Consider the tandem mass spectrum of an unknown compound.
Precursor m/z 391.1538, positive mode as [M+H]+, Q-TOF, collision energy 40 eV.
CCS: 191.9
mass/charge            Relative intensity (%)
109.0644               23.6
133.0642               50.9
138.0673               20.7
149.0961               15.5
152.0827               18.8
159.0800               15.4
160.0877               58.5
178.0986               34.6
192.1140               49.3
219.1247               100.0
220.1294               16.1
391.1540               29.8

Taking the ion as [M+H]+, the neutral mass is 391.1538 - 1.0073 = 390.1465 Da.
Elemental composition C19H23ClN4O3 (+1.7 ppm, RDBE 10), picked from 136 formulas within 10 ppm.
Fragment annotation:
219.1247 C11H15N4O+, loss of C8H9ClO2
192.1140 C10H14N3O+, loss of C9H10ClNO2
160.0877 C9H10N3+, loss of C10H14ClNO3
152.0827 C7H10N3O+, loss of C12H14ClNO2
133.0642 C9H9O+, loss of C10H15ClN4O2
109.0644 C7H9O+, loss of C12H15ClN4O2
Substructures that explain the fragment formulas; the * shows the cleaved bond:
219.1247 *CC(=O)NCC1CC(*)CN1c1ccncn1
192.1140 *CC1CC(OC)CN1c1ccncn1
160.0877 *CC1CC(*)CN1c1ccncn1
152.0827 *C(CN(*)c1ccncn1)OC
Top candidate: 2-(4-chloro-2-methylphenoxy)-N-{[(2S,4S)-4-methoxy-1-(pyrimidin-4-yl)pyrrolidin-2-yl]methyl}acetamide, C19H23ClN4O3, SMILES COC1CC(CNC(=O)COc2ccc(Cl)cc2C)N(c2ccncn2)C1
